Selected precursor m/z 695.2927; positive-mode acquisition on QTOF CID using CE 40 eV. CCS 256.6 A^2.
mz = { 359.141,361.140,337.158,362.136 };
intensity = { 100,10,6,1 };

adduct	[2M+Na]+
formula	C17H24N2O3S
